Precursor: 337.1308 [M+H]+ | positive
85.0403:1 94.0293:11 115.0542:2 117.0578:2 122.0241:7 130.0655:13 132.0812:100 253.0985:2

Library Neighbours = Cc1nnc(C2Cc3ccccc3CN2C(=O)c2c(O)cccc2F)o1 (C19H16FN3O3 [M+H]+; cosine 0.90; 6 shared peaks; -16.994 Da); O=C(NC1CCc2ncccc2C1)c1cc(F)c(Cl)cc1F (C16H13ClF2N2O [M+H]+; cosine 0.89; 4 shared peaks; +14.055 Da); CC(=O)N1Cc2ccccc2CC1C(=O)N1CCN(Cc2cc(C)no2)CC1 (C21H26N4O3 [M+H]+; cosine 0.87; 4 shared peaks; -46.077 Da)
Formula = C18H16N4O3
Smiles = c1ccc2c(c1)CC(c1nnc(C)o1)N(C(=O)c1ncccc1O)C2
Instrument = Bruker timsTOF Pro 2
Collision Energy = 40 eV
Ccs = 174.9
